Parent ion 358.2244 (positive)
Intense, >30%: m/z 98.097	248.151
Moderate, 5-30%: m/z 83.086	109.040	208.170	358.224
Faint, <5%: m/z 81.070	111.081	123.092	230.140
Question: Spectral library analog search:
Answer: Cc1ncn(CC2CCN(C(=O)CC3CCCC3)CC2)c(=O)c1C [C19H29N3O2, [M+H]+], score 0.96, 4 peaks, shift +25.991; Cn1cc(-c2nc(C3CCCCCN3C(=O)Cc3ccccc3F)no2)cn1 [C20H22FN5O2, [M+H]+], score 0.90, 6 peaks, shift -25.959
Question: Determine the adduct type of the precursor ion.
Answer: [M+H]+
Question: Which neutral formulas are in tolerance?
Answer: C19H27N5O2 (+1.8 ppm), C16H31ClF3N3 (+3.5 ppm), C11H32ClN9S (-5.2 ppm), C16H31N5O2S (-7.6 ppm), C19H32FNO2S (+9.4 ppm); 30 CHNOPSFCl formulas within 10 ppm
Question: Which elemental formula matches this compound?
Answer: C19H27N5O2
Question: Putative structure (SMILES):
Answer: c1c(-c2nc(C3CCCCCN3C(=O)C3CCCCC3)no2)cnn1C
Question: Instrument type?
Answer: Bruker timsTOF Pro 2
Question: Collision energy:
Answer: stepped 20/40/60 eV
Question: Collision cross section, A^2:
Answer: 189.9
